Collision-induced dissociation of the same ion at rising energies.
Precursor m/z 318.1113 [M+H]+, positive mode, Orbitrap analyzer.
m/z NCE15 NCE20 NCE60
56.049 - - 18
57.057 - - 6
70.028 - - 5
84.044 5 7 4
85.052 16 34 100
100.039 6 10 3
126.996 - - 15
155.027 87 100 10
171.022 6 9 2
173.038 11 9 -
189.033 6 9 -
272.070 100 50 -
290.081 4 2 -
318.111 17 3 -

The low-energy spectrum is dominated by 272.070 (C10H14N3O4S+), the high-energy spectrum by 85.052 (C4H7NO+).
Main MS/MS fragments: 272.070 C10H14N3O4S+, 173.038 C6H9N2O2S+, 126.996 C4H3N2OS+, 85.052 C4H7NO+, 56.049 C3H6N+
Write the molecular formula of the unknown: C12H19N3O5S
Annotation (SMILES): CCOC(=O)c1cn(CC)nc1S(=O)(=O)N1CCOCC1
